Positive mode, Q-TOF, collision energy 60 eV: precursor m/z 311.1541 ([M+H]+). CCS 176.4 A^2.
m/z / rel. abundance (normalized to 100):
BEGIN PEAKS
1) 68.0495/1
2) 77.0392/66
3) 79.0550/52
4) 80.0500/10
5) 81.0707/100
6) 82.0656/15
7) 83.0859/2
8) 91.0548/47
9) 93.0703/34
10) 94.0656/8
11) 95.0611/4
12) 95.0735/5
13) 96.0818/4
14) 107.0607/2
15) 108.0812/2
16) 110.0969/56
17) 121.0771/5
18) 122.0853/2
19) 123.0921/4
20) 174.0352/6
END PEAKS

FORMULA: C14H22N4O2S
SMILES: Cn1nc(C2CC2)cc1S(=O)(=O)NC12CCCC1CNC2
